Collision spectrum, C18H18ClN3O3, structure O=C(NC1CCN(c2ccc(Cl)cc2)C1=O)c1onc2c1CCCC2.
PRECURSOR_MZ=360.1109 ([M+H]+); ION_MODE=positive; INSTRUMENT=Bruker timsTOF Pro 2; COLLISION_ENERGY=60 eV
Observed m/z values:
ProductMz | 140.027 | 138.011 | 130.066 | 111.000 | 105.058 | 166.042 | 80.013 | 117.058 | 104.050 | 150.055 | 194.037 | 77.039 | 113.016 | 94.066 | 116.050 | 126.012
int | 100 | 35 | 28 | 23 | 14 | 9 | 9 | 7 | 7 | 7 | 6 | 6 | 5 | 3 | 2 | 2
ion | C7H7ClN+ | C7H5ClN+ | C9H8N+ | C6H4Cl+ | C7H7N+ | C9H9ClN+ | C4H2NO+ | C8H7N+ | C7H6N+ | C8H8NO2+ | C10H9ClNO+ | C6H5+ | C6H6Cl+ | C6H8N+ | C8H6N+ | C6H5ClN+
Ion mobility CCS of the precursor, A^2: 190.2
